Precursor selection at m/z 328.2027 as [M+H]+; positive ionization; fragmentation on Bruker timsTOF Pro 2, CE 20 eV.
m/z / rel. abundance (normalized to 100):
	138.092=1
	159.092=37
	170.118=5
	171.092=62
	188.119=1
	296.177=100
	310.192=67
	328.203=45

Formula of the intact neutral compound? C19H25N3O2
Proposed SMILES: COC(=O)C1CCC(NCc2nc3ccccc3n2C2CC2)CC1
Which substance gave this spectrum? methyl 4-{[(1-cyclopropyl-1H-1,3-benzodiazol-2-yl)methyl]amino}cyclohexane-1-carboxylate
